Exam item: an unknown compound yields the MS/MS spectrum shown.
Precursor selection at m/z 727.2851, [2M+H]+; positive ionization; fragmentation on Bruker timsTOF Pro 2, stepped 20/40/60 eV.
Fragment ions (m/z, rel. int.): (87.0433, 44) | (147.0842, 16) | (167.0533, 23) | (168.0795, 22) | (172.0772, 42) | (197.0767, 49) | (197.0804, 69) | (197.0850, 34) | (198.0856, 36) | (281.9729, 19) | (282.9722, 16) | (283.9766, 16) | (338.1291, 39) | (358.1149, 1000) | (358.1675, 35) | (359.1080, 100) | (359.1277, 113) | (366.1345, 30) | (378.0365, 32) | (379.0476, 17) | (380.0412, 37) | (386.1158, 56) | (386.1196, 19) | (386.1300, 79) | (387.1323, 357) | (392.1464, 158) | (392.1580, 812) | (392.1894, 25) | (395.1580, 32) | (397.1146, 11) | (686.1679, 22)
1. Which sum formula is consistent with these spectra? C18H19F2N3O3
2. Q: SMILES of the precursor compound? O=c1[nH]nc(C)c(C)c1C(=O)NC1CCCc2cc(OC(F)F)ccc21
